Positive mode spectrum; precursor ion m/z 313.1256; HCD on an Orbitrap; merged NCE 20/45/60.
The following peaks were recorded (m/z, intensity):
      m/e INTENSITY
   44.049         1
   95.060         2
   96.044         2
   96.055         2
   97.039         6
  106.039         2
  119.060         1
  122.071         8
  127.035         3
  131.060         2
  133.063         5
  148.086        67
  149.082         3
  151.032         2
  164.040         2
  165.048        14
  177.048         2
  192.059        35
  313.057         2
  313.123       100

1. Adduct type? [M+H]+
2. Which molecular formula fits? C14H15F3N4O
3. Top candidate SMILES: Cn1cncc1CN1CC(Oc2ccnc(C(F)(F)F)c2)C1
